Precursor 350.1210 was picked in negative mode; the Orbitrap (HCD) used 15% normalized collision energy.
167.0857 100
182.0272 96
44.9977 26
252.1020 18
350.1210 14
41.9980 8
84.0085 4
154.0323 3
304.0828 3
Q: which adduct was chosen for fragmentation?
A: [M-H]-
Q: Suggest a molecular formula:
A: C21H21NO2S
Q: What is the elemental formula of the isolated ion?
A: C21H20NO2S-
Q: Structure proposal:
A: Cc1ccsc1C(O)CNC(=O)C(c1ccccc1)c1ccccc1
